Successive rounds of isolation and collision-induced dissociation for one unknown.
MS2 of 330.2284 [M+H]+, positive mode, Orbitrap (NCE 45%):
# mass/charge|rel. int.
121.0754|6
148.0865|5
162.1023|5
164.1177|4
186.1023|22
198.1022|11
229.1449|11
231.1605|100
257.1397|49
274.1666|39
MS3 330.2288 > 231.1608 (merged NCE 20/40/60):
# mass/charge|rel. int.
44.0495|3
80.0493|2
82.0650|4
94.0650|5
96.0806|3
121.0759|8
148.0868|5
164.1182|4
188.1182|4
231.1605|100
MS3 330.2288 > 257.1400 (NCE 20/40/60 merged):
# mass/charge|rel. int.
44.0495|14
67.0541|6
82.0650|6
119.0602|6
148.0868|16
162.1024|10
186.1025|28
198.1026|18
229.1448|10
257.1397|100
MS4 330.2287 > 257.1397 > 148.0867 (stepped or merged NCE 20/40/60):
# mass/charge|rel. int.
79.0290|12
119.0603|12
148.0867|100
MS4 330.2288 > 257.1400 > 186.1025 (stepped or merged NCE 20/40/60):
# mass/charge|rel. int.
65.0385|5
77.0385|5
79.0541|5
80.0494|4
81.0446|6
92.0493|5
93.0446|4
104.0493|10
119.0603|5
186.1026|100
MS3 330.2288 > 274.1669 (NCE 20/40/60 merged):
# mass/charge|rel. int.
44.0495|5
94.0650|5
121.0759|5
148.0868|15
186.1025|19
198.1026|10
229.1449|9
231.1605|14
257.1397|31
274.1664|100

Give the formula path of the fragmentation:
C18H28N5O+ -(C5H9NO)-> C13H19N4+
C18H28N5O+ -(C4H11N)-> C14H17N4O+ -(C6H7NO)-> C8H10N3+
C18H28N5O+ -(C4H11N)-> C14H17N4O+ -(C3H5NO)-> C11H12N3+
C18H28N5O+ -(C4H8)-> C14H20N5O+
Question: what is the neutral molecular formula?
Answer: C18H27N5O
Question: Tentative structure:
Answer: CC(C)(C)NC(=O)N1CC2CN(c3ccc(C4CC4)nn3)CC2C1
